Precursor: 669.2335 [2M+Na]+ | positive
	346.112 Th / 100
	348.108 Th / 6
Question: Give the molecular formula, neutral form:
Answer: C14H18FN5OS
Question: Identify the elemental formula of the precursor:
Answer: C28H36F2N10NaO2S2+
Question: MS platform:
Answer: Bruker timsTOF Pro 2
Question: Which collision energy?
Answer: 20 eV
Question: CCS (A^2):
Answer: 249.9
